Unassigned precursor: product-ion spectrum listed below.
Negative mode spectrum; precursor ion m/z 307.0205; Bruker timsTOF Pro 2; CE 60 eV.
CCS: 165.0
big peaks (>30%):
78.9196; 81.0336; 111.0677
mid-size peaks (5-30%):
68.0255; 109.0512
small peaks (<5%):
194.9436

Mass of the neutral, [M-H]- basis: 307.0205 + 1.0073 = 308.0278 Da
The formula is C12H13BrN4O (+1.6 ppm, RDBE 8).
Annotated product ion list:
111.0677 C4H7N4-, loss of C8H5BrO
109.0512 C4H5N4-, loss of C8H7BrO
78.9196 Br-, loss of C12H12N4O; bromide
68.0255 C2H2N3-, loss of C10H10BrNO
Proposed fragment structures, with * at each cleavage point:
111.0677 *N(C)Cc1nnc[nH]1
109.0512 *N(C)Cc1nnc[nH]1
68.0255 *c1nnc[nH]1
Record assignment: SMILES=CN(Cc1nnc[nH]1)C(=O)Cc1cccc(Br)c1; formula=C12H13BrN4O
